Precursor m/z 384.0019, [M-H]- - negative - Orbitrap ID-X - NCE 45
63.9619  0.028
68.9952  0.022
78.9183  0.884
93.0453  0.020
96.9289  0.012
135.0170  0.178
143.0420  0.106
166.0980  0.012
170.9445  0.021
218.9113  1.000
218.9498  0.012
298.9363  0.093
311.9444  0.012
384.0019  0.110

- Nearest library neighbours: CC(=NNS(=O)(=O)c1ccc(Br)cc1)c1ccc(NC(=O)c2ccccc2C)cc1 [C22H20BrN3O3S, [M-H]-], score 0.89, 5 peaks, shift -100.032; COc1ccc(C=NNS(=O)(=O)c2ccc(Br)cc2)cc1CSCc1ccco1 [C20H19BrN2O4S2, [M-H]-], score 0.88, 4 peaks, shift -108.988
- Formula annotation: C14H16BrN3O3S
- Which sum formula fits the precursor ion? C14H15BrN3O3S-
- Major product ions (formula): 218.9113 C6H4BrO2S-, 78.9183 Br-
- Top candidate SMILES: O=S(=O)(Nc1cnn(CC2CCCO2)c1)c1cccc(Br)c1
